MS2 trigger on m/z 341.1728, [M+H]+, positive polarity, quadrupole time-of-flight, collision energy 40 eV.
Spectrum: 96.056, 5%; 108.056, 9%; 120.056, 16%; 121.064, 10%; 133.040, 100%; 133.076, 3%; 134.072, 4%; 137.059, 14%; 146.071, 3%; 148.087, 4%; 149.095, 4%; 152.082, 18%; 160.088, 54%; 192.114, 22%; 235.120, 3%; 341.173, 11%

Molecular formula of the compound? C17H20N6O2. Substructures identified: amide, methoxy, nitrile, pyrrolidine, pyrimidine. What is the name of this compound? 5-cyano-N-{[(2R,4R)-4-methoxy-1-(pyrimidin-4-yl)pyrrolidin-2-yl]methyl}-1-methyl-1H-pyrrole-2-carboxamide. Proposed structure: N1(c2ccncn2)CC(OC)CC1CNC(=O)c1ccc(C#N)n1C.
